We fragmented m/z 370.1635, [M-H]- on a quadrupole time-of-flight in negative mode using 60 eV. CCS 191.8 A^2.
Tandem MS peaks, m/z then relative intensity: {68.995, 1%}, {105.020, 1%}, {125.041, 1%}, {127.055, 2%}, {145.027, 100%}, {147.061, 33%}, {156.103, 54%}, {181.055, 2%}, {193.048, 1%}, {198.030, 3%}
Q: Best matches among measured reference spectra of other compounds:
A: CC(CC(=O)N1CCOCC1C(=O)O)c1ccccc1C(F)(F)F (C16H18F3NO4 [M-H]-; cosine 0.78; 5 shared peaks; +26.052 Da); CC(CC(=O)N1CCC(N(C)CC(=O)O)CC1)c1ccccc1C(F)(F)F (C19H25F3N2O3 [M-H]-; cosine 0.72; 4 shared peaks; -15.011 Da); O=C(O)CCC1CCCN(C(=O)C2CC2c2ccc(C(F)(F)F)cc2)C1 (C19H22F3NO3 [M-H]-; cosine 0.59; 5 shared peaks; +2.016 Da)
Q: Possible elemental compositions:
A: C19H24F3NO3 (-0.1 ppm), C25H22FNO (+6.0 ppm), C17H26FN3O3S (+7.8 ppm), C14H31Cl2N5S (+8.2 ppm); 64 CHNOPSFCl formulas within 10 ppm
Q: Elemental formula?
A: C19H24F3NO3
Q: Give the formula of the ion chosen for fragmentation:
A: C19H23F3NO3-
Q: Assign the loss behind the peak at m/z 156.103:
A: C11H9F3O
Q: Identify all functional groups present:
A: carboxylic acid; amide; benzene ring; piperidine; trifluoromethyl
Q: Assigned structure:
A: C(=O)(O)CCC1CCCN(C(=O)CC(C)c2ccccc2C(F)(F)F)C1
